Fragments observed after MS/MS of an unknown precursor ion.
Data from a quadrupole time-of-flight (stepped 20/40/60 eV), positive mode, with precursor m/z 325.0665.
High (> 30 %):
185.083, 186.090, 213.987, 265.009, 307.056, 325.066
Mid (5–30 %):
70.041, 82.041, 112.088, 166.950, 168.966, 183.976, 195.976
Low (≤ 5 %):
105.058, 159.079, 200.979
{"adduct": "[M+H]+", "neutral_losses": "H2O (water) to 307.056", "formula": "C13H17BrN4O", "rdbe": "7", "groups": "alcohol, aniline nitrogen, benzene ring, aryl bromide", "smiles": "CC(C)n1ncnc1CNc1ccc(Br)c(CO)c1", "name": "[2-bromo-5-({[1-(propan-2-yl)-1H-1,2,4-triazol-5-yl]methyl}amino)phenyl]methanol"}
